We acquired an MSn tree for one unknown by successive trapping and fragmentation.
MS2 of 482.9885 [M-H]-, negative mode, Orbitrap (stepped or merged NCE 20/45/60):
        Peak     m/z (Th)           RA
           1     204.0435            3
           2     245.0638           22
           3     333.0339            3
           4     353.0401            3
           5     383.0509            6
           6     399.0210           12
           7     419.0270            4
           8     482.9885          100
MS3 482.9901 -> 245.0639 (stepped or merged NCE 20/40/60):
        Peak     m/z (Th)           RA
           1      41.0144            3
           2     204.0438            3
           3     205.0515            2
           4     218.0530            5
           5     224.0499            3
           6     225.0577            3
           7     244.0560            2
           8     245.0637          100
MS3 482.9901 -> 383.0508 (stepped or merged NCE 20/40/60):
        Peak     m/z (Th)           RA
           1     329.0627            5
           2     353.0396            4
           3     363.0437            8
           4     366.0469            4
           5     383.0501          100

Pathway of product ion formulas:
C19H11Cl2F2N4O3S- -(C7H4Cl2O3S)-> C12H7F2N4-
{"formula": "C19H12Cl2F2N4O3S", "smiles": "Nc1ncc(C#Cc2c(F)ccc(NS(=O)(=O)c3cc(Cl)cc(CO)c3Cl)c2F)cn1", "name": "GCN2-IN-6"}
